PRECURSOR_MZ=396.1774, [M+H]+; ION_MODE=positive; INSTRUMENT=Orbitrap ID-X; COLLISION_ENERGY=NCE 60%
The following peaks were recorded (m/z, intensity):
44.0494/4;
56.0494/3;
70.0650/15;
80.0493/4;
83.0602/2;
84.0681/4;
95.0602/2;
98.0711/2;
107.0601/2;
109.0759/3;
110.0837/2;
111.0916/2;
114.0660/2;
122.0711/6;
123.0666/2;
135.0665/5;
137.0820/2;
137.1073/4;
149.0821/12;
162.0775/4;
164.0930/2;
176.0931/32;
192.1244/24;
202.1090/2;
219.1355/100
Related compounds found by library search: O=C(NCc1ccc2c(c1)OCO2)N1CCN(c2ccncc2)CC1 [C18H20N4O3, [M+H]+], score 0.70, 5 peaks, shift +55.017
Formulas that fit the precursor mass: C19H21N7O3 (-1.2 ppm), C17H31FNO4PS (+1.5 ppm), C12H27ClN9O2P (-3.2 ppm), C14H24F3N7OS (-3.5 ppm), C14H30ClF3N3O2P (-3.8 ppm); 50 CHNOPSFCl formulas within 5 ppm
Elemental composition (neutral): C19H21N7O3
Rings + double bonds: 13
What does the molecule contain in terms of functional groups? urea, benzene ring, piperazine
Q: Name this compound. N-(2,3-DIHYDRO-1,4-BENZODIOXIN-6-YL)-4-{3-METHYL-[1,2,4]TRIAZOLO[4,3-B]PYRIDAZIN-7-YL}PIPERAZINE-1-CARBOXAMIDE
Top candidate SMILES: Cc1nnc2cc(N3CCN(C(=O)Nc4ccc5c(c4)OCCO5)CC3)cnn12
